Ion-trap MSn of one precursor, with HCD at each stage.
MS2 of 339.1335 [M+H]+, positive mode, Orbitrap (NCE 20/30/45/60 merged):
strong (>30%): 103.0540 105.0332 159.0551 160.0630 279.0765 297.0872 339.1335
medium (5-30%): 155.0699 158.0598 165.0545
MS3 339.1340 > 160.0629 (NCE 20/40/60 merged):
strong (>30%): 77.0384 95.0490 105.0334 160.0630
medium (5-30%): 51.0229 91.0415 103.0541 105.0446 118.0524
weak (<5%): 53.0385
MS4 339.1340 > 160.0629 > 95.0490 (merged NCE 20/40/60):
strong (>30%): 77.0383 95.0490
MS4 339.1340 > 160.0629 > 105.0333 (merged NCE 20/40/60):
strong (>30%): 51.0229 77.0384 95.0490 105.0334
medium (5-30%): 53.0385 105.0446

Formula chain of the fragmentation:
C19H19N2O4+ -(C10H11O3)-> C9H8N2O+ -(C3HN2)-> C6H7O+
C19H19N2O4+ -(C10H11O3)-> C9H8N2O+ -(C2H3N2)-> C7H5O+
Formula: C19H18N2O4
Smiles: CCCOC(=O)c1ccc(OCc2nnc(-c3ccccc3)o2)cc1
